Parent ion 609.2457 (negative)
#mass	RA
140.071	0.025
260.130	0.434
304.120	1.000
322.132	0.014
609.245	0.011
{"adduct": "[2M-H]-", "neutral_mass": "305.1263", "formula": "C16H19NO5", "fragments": "304.120 C16H18NO5-, 260.130 C15H18NO3-", "rdbe": "8", "groups": "carboxylic acid, amide, methoxy, benzene ring", "smiles": "COCc1cc(NC(=O)C2CC3CCC2O3)cc(C(=O)O)c1", "instrument": "Bruker timsTOF Pro 2", "collision_energy": "stepped 20/40/60 eV", "ccs": "257.6"}
